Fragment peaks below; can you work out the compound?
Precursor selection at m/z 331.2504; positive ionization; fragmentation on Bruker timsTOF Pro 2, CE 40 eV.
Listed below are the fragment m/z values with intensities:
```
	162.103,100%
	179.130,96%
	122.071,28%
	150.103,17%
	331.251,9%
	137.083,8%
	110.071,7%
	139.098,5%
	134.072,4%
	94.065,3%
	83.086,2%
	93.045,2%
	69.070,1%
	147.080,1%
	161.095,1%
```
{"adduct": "[M+H]+", "precursor_ion": "C19H31N4O+", "fragments": "179.130 C9H15N4+; 162.103 C9H12N3+; 122.071 C6H8N3+", "formula": "C19H30N4O", "rdbe": "7", "smiles": "CC1(C)CCC(CC(=O)NCc2nnc(C3CC3)n2C2CC2)CC1"}
